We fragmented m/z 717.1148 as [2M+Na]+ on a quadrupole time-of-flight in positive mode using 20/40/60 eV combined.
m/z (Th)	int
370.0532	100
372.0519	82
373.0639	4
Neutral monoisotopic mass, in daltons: 347.0633
Identify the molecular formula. C16H18BrN3O
Best-matching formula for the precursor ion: C32H36Br2N6NaO2+
